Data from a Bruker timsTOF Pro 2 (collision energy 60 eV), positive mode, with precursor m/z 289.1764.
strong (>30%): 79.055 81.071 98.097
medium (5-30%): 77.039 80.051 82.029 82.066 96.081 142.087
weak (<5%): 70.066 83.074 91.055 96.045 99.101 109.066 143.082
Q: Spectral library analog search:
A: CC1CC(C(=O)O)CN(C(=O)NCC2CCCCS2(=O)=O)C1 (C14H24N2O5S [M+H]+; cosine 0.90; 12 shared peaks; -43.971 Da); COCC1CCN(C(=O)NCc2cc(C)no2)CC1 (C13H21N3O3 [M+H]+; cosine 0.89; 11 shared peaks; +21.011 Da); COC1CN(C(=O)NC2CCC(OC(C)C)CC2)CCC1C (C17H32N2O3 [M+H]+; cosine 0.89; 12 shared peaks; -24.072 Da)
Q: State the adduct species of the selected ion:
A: [M+H]+
Q: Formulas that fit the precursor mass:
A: C19H22F2 (+0.6 ppm), C9H20F4N6 (+2.0 ppm), C13H24N2O5 (+2.1 ppm), C11H21FN6O2 (-6.5 ppm), C13H25ClN4O (-8.9 ppm); 12 CHNOPSFCl formulas within 10 ppm
Q: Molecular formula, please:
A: C13H24N2O5
Q: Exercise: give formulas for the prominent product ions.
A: 142.087 C7H12NO2+, 98.097 C6H12N+, 96.081 C6H10N+, 82.066 C5H8N+, 82.029 C4H4NO+, 81.071 C6H9+, 79.055 C6H7+, 77.039 C6H5+
Q: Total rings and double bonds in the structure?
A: 3
Q: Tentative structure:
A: COCC(COC)NC(=O)N1CC(C)CC(C(=O)O)C1
